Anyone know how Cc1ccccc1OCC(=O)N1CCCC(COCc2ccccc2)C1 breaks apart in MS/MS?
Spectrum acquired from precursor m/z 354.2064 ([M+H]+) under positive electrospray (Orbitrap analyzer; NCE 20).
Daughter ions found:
strong (>30%): 354.2057 [C22H28NO3+] 91.0536 [C7H7+]
medium (5-30%): 116.1063 [C6H14NO+] 156.1012 [C8H14NO2+] 114.0906 [C6H12NO+]
weak (<5%): 128.1062 [C7H14NO+] 157.1090 [C8H15NO2+] 211.1113 262.1433 [C15H20NO3+] 276.1589 [C16H22NO3+] 126.0907 [C7H12NO+]
